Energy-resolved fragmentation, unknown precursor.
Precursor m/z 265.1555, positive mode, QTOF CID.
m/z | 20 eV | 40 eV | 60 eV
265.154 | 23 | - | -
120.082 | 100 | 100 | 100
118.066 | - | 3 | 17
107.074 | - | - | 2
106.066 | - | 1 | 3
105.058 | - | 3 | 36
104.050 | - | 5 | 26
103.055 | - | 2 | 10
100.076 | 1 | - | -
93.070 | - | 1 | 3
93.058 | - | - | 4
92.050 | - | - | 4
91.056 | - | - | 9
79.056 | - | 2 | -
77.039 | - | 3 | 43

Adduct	[M+H]+
Fragments	120.082 C8H10N+, 118.066 C8H8N+, 105.058 C7H7N+, 104.050 C7H6N+, 103.055 C8H7+, 77.039 C6H5+
Formula	C14H20N2O3
Smiles	CN(CC(=O)N1CC(O)CC1CO)c1ccccc1
